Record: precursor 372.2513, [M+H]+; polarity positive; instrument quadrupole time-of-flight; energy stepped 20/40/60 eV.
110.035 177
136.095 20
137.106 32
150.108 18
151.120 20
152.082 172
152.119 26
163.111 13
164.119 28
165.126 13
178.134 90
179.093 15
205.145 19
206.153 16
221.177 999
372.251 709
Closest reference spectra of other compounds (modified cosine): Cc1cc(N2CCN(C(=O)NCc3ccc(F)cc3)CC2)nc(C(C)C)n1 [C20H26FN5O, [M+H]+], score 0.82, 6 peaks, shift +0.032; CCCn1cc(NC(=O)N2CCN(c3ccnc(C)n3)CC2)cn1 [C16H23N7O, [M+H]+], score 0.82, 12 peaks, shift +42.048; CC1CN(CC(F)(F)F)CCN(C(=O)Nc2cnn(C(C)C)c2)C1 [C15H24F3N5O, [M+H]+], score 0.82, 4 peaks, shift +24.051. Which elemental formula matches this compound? C19H29N7O. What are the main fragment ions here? 221.177 C12H21N4+; 178.134 C10H16N3+; 152.082 C7H10N3O+; 137.106 C8H13N2+; 110.035 C4H4N3O+. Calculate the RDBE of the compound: 9. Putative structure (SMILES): Cc1cc(N2CCN(C(=O)c3cnn(C(C)C)c3N)CC2)nc(C(C)C)n1.
